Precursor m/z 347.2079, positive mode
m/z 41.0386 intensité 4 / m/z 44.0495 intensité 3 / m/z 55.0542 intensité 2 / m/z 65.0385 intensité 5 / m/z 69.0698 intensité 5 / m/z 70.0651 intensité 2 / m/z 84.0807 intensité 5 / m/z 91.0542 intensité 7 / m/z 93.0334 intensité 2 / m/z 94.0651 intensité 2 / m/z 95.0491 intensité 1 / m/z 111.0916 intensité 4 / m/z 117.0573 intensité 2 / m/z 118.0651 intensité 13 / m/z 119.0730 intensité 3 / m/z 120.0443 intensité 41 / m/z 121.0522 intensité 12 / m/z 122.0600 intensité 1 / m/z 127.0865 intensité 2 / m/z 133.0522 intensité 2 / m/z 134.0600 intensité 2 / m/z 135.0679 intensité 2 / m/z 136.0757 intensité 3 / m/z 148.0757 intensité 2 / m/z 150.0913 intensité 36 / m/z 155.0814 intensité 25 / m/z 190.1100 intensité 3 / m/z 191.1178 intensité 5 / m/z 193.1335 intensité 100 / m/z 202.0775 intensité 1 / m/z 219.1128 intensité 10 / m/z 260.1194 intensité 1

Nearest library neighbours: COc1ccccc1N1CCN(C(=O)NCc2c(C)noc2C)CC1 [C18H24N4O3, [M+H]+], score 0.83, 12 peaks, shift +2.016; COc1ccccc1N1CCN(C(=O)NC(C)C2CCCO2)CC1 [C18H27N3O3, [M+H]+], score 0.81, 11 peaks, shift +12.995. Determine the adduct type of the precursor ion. [M+H]+. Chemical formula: C18H26N4O3. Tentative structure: COc1ccccc1N1CCN(C(=O)NC2CCCCNC2=O)CC1. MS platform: Orbitrap ID-X, MSn scans merged into one pseudo-MS2. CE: NCE 20/30/40/60 merged.
